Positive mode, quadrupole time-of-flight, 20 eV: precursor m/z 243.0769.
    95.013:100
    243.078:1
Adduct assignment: [M+H]+
Candidate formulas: C6H16ClN4O2P (-1.3 ppm), C8H13F3N2OS (-1.8 ppm), C13H10N2O3 (+2.0 ppm), C10H14ClF3O (+4.5 ppm), C9H14F3O2P (+5.3 ppm); 22 CHNOPSFCl formulas within 10 ppm
Suggest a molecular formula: C13H10N2O3
Elucidated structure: c1occc1-c1nc(-c2ccccc2OC)no1
Which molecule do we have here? 5-(furan-3-yl)-3-(2-methoxyphenyl)-1,2,4-oxadiazole
